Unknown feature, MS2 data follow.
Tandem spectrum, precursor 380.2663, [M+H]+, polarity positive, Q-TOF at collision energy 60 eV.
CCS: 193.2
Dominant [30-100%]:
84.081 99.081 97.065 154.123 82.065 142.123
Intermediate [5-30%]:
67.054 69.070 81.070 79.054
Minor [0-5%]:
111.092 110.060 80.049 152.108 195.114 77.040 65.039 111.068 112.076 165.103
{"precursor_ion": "C19H34N5O3+", "fragments": "99.081 C6H11O+; 97.065 C6H9O+; 84.081 C5H10N+", "formula": "C19H33N5O3", "groups": "secondary amine, urea, piperidine", "smiles": "CCNC(=O)N1CCC(NC(c2nc(C(C)C)no2)C2CCOCC2)CC1"}
